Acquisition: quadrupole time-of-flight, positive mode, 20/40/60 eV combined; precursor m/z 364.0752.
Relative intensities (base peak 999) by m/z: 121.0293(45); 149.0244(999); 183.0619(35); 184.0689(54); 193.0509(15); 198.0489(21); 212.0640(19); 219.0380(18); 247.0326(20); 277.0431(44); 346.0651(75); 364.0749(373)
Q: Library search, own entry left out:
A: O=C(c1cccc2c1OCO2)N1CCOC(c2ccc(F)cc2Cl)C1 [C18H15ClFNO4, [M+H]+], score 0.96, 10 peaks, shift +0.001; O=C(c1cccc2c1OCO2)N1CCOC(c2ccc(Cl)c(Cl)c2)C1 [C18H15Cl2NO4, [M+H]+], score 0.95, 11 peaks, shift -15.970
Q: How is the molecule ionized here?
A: [M+H]+
Q: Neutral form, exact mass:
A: 363.0674
Q: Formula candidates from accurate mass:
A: C18H15ClFNO4 (+1.5 ppm), C14H8F3N7O2 (-3.4 ppm), C11H9F4N7O3 (-6.5 ppm), C14H19FNO5PS (-7.3 ppm); 125 CHNOPSFCl formulas within 10 ppm
Q: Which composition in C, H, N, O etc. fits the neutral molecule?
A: C18H15ClFNO4
Q: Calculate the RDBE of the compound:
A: 11
Q: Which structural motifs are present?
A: amide, benzene ring, morpholine, aryl fluoride, aryl chloride
Q: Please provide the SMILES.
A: O=C(c1cccc2c1OCO2)N1CCOC(c2ccc(F)c(Cl)c2)C1
Q: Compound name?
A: 4-(1,3-dioxaindane-4-carbonyl)-2-(3-chloro-4-fluorophenyl)morpholine
